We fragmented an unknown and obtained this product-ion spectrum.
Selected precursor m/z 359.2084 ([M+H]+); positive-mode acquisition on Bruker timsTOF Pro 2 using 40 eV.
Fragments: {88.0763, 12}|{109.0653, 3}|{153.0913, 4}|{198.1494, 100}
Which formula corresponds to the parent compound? C19H26N4O3. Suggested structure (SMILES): Cc1ccnc(-c2noc(CN3CC4(CCOCC4)CCC3CO)n2)c1. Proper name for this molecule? (2-{[3-(4-methylpyridin-2-yl)-1,2,4-oxadiazol-5-yl]methyl}-9-oxa-2-azaspiro[5.5]undecan-3-yl)methanol.
